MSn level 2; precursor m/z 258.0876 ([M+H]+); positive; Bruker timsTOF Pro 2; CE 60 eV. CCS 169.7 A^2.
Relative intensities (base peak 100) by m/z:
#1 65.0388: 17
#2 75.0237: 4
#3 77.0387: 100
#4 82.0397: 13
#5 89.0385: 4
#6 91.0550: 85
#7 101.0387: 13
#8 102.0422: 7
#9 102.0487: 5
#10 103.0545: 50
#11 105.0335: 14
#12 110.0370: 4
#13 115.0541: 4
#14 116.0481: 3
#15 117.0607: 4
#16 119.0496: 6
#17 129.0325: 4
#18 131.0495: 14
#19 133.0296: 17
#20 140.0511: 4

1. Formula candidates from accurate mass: C13H11N3O3 (+1.1 ppm), C7H17Cl2N5O (-2.7 ppm), C6H16FN5OS2 (+8.9 ppm); 22 CHNOPSFCl formulas within 10 ppm
2. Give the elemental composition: C13H11N3O3
3. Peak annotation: 103.0545 C8H7+, 91.0550 C7H7+, 77.0387 C6H5+
4. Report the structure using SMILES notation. c1[nH]ncc1NC(=O)C1Cc2ccccc2C(=O)O1
